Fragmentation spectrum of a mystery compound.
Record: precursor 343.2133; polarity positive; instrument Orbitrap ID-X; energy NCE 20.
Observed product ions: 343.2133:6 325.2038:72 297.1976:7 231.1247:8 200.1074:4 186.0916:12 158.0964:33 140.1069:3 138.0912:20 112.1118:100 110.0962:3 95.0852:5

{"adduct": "[M+H]+", "formula": "C19H26N4O2", "smiles": "Cc1ccc(-n2nnc(CC(=O)N3CCCC3C(C)(C)O)c2C)cc1"}
